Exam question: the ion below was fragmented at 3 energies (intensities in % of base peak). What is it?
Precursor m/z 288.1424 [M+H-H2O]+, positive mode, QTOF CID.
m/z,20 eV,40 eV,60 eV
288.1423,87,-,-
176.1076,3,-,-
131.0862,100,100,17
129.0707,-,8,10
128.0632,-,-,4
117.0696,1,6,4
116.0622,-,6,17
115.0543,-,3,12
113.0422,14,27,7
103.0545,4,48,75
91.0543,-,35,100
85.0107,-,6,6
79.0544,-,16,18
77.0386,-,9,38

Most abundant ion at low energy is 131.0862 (C10H11+); at high energy it is 91.0543 (C7H7+).
FORMULA	C17H23NO2S
SMILES	O=C(NCC1(O)CCSCC1)C1(c2ccccc2)CCC1
